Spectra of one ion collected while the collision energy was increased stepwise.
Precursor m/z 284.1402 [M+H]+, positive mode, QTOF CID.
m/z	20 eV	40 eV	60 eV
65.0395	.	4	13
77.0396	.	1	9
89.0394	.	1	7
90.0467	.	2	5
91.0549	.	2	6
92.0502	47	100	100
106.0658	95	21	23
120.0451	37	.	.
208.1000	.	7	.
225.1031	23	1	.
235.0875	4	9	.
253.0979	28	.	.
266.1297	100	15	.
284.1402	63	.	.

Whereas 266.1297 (C16H16N3O+) is the most intense fragment under gentle conditions, 92.0502 (C6H6N+) prevails under harsh ones.
1. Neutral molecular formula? C16H17N3O2
2. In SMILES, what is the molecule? CNC(=O)Cc1ccc(NC(=O)c2cccc(C)n2)cc1
